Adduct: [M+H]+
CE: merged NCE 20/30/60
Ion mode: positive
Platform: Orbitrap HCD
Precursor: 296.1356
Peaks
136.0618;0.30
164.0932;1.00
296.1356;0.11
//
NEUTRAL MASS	295.1281
PRECURSOR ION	C12H18N5O4+
FRAGMENTS	164.0932 C7H10N5+; 136.0618 C5H6N5+
NEUTRAL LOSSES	C5H8O4 (an anhydropentose) to 164.0932
DIAGNOSTIC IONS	136.0618 = protonated adenine
FORMULA	C12H17N5O4
RDBE	7
GROUPS	alcohol, imidazole, pyrimidine
SMILES	CCNc1ncnc2c1ncn2C1OC(CO)C(O)C1O
NAME	n6-ethyladenosine
